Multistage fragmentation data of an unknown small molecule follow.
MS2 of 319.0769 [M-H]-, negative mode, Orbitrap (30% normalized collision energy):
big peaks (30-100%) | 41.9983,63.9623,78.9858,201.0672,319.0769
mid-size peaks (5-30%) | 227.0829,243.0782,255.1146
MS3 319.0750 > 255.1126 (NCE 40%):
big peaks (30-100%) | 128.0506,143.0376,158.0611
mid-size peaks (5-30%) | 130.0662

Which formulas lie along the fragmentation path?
C15H15N2O4S- -(O2S)-> C15H15N2O2-
Q: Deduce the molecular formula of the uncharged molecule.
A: C15H16N2O4S
Q: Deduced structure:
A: COc1ccc2nccc(C(=O)NC3CCS(=O)(=O)C3)c2c1
